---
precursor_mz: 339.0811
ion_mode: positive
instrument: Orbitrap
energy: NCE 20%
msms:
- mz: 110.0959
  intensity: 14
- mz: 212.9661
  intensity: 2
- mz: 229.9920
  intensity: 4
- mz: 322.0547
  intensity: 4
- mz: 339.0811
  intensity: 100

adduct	[M+H]+
neutral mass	338.0742
formula	C14H19BrN4O
neutral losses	H3N (ammonia) to 322.0547
smiles	O=C(NC12CCCC1NCC2)c1nn2c(c1Br)CCC2
